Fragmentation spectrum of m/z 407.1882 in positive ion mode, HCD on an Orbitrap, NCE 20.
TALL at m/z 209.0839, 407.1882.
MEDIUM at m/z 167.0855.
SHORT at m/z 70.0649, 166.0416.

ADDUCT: [M+H]+
CANDIDATE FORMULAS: C16H28F5N2O2P (+0.2 ppm), C16H23FN10S (-0.7 ppm), C25H27ClN2O (-0.7 ppm), C15H33ClF2N4S2 (+1.5 ppm), C15H27FN6O4S (+2.6 ppm); 65 CHNOPSFCl formulas within 5 ppm
FORMULA: C25H27ClN2O
PRECURSOR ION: C25H28ClN2O+
FRAGMENTS: 209.0839 C11H14ClN2+; 167.0855 C13H11+
SMILES: OC(CN1CCN(c2cccc(Cl)c2)CC1)C(c1ccccc1)c1ccccc1
